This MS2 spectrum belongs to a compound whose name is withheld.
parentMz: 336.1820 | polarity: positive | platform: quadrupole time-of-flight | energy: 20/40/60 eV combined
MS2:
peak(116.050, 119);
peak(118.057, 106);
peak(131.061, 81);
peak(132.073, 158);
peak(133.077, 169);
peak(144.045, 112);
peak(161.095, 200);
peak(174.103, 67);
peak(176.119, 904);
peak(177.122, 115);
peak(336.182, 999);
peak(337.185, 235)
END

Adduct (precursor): [M+H]+. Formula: C19H21N5O. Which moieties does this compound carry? amide, aniline nitrogen, nitrile, benzene ring, pyrrolidine. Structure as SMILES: Cc1cc(C#N)ccc1C(=O)N1CCCC1c1ccc(N(C)C)nn1.
